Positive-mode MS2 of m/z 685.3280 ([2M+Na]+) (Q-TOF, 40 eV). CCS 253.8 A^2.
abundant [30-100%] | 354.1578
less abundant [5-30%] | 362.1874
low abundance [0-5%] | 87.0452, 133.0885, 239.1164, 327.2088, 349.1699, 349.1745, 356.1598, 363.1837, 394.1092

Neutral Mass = 331.1696
Formula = C18H22FN3O2
Smiles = CCCc1[nH]ncc1C(=O)NCC1CCOC1c1ccc(F)cc1
